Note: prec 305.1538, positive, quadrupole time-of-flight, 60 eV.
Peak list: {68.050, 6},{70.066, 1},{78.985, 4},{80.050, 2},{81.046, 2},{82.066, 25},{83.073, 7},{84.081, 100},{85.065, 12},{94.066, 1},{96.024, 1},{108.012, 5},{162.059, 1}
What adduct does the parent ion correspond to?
[M+H]+
Possible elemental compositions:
C14H20N6S (-1.6 ppm), C13H24N2O4S (+2.8 ppm), C16H20F4O (+4.9 ppm); 29 CHNOPSFCl formulas within 10 ppm
What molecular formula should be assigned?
C13H24N2O4S
Composition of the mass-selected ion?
C13H25N2O4S+
Assigned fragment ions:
85.065 C5H9O+, 84.081 C5H10N+, 82.066 C5H8N+
Suggested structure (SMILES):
COC1CC(N(C)C(=O)C2CCN(S(C)(=O)=O)CC2)C1
